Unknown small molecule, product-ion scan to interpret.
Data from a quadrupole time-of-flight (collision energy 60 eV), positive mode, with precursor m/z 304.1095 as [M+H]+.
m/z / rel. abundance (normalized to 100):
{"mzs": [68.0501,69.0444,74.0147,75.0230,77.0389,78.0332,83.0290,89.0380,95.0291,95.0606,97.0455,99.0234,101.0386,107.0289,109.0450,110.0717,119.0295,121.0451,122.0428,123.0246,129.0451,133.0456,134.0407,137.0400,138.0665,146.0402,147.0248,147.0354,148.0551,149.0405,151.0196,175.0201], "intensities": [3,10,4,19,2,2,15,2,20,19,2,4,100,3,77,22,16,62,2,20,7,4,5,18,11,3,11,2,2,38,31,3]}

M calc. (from [M+H]+): 304.1095 - 1.0073 = 303.1022 Da
Tolerance 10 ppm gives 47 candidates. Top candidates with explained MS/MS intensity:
C15H14FN3O3 +1.0 ppm, 100%
C12H15F2N3O4 -2.8 ppm, 94%
C10H15ClFN7O +3.8 ppm, 94%
C9H15FN7O2P +4.4 ppm, 100%
C8H11F2N9O2 +6.1 ppm, 100%
C8H11F2N9O2 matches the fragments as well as C15H14FN3O3; still, the formula is C15H14FN3O3 (+1.0 ppm, RDBE 10).
Main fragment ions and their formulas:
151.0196 C8H4FO2+, loss of C7H11N3O
149.0405 C9H6FO+, loss of C6H9N3O2
123.0246 C7H4FO+, loss of C8H11N3O2
121.0451 C8H6F+, loss of C7H9N3O3
110.0717 C5H8N3+, loss of C10H7FO3
109.0450 C7H6F+, loss of C8H9N3O3; fluorobenzyl
101.0386 C8H5+, loss of C7H10FN3O3
95.0291 C6H4F+, loss of C9H11N3O3
75.0230 C6H3+, loss of C9H12FN3O3
Give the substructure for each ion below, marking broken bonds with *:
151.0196 *Cc1ccc(F)cc1C(=O)O*
123.0246 *C(=O)c1cc(F)ccc1*
110.0717 *Nc1c(C)n[nH]c1C
109.0450 *Cc1ccc(F)cc1*
Output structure Fc1ccc2c(c1)C(=O)OC(C(=O)Nc1c(C)n[nH]c1C)C2, formula C15H14FN3O3.
